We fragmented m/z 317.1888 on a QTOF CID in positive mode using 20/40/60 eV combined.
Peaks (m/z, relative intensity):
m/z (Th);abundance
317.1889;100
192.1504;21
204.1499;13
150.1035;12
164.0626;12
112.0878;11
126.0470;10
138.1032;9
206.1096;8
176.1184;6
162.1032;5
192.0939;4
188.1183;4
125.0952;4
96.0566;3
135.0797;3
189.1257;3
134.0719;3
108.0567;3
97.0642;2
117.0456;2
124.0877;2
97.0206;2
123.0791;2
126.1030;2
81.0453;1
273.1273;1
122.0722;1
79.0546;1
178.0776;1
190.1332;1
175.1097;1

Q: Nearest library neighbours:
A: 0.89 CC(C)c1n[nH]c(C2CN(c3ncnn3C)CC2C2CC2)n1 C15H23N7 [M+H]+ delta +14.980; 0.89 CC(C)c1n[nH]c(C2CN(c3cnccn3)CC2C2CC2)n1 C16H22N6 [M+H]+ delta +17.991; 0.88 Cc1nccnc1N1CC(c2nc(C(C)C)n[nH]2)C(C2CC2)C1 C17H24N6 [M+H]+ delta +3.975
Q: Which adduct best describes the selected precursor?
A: [M+H]+
Q: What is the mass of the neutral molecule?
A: 316.1812
Q: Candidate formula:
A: C16H21FN6
Q: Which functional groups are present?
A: pyrrolidine, pyrimidine, aryl fluoride
Q: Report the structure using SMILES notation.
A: CC(C)c1n[nH]c(C2CN(c3cc(F)ncn3)CC2C2CC2)n1
Q: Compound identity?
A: rac-4-[(3R,4R)-3-cyclopropyl-4-[3-(propan-2-yl)-1H-1,2,4-triazol-5-yl]pyrrolidin-1-yl]-6-fluoropyrimidine
